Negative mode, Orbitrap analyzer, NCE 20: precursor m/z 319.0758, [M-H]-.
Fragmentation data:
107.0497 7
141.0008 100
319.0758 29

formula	C15H16N2O4S
groups	amide, sulfonamide, benzene ring
smiles	Cc1ccccc1OCC(=O)NNS(=O)(=O)c1ccccc1
